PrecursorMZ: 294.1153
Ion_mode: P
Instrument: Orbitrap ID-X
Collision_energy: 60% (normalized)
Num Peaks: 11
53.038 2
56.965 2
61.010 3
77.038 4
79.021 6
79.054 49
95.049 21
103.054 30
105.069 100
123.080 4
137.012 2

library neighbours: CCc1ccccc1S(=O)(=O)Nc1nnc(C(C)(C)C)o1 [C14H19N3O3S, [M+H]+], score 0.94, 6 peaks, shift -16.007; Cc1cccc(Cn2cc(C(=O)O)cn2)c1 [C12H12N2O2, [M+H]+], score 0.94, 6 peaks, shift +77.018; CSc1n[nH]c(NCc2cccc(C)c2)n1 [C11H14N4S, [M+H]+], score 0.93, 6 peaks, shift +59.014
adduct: [M+H-H2O]+
neutral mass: 311.1191
candidate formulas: C18H18ClN3 (-1.1 ppm), C16H14FN5O (+1.1 ppm), C9H22N5O3PS (+1.6 ppm), C15H21NO4S (-1.7 ppm); 16 CHNOPSFCl formulas within 5 ppm
formula: C15H21NO4S
precursor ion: C15H20NO3S+
diagnostic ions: 77.038 = phenyl
smiles: Cc1ccc(C)c(S(=O)(=O)N2CCCC2CCC(=O)O)c1
